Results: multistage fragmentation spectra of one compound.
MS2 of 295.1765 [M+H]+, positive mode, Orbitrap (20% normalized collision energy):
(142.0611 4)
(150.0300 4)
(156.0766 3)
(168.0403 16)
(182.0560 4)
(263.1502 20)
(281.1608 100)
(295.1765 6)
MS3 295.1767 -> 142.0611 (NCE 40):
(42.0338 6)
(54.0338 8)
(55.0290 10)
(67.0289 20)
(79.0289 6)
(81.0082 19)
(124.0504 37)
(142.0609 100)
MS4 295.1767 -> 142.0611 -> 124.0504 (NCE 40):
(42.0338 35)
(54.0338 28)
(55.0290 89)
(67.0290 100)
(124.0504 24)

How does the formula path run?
C14H23N4O3+ -(C9H15NO)-> C5H8N3O2+ -(H2O)-> C5H6N3O+
Which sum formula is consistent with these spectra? C14H22N4O3. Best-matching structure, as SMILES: COC(=O)c1cc(NC(=O)NCC2(C(C)C)CC2)n(C)n1.
